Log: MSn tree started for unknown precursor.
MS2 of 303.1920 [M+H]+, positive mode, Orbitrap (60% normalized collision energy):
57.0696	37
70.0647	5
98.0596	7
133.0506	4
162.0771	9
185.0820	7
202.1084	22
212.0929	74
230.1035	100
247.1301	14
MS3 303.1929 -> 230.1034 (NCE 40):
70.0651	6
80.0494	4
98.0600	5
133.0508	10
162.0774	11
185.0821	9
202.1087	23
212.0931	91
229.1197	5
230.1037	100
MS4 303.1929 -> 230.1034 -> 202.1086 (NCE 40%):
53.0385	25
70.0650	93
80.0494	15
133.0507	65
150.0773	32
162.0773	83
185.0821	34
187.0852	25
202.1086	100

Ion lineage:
C15H23N6O+ -(C4H11N)-> C11H12N5O+ -(CO)-> C10H12N5+
{"formula": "C15H22N6O", "smiles": "Cn1ncc2c(N3CCC(C(=O)NC(C)(C)C)C3)ncnc21", "name": "N-tert-butyl-1-{1-methyl-1H-pyrazolo[3,4-d]pyrimidin-4-yl}pyrrolidine-3-carboxamide"}
